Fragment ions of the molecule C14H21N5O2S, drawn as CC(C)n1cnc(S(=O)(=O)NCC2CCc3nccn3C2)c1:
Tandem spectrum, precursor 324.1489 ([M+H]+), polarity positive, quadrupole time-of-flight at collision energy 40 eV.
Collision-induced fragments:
324.1486 <100%> [C14H22N5O2S+]
282.1018 <19%> [C11H16N5O2S+]
214.0649 <13%> [C8H12N3O2S+]
173.0384 <40%>
152.1184 <38%> [C8H14N3+]
150.1033 <14%> [C8H12N3+]
135.0921 <42%> [C8H11N2+]
122.0841 <31%> [C7H10N2+]
121.0768 <37%> [C7H9N2+]
96.0680 <21%> [C5H8N2+]
95.0605 <18%> [C5H7N2+]
82.0525 <26%> [C4H6N2+]
CCS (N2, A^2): 175.9
